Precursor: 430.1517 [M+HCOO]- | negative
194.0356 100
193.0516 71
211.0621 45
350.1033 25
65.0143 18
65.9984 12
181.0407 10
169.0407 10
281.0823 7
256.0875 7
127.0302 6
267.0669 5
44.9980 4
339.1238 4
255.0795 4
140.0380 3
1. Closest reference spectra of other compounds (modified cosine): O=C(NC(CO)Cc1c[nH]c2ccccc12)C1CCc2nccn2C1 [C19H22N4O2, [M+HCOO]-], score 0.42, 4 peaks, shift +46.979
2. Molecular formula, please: C22H19N5O2
3. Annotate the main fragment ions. 350.1033 C21H12N5O-, 256.0875 C17H10N3-, 211.0621 C11H7N4O-, 194.0356 C11H4N3O-, 193.0516 C11H5N4-, 181.0407 C11H5N2O-, 169.0407 C10H5N2O-, 65.0143 C3HN2-
4. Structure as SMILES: Cc1ccc(C(=O)NC2CC2)cc1-n1ncc(C(=O)c2cccc(C#N)c2)c1N
5. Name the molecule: Acumapimod
6. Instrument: Orbitrap ID-X
7. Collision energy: NCE 60%
